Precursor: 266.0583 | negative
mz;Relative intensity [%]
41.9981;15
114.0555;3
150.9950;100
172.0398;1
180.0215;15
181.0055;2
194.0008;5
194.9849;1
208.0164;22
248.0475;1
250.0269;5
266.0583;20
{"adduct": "[M-H]-", "formula": "C13H14ClNO3", "fragments": "250.0269 C12H9ClNO3-; 208.0164 C10H7ClNO2-; 194.0008 C9H5ClNO2-; 180.0215 C9H7ClNO-; 150.9950 C8H4ClO-; 41.9981 CNO-", "diagnostic_ions": "41.9981 = cyanate", "smiles": "CC(C)(O)CNC(=O)c1ccc(Cl)c2occc12", "instrument": "Orbitrap ID-X", "collision_energy": "NCE 30"}
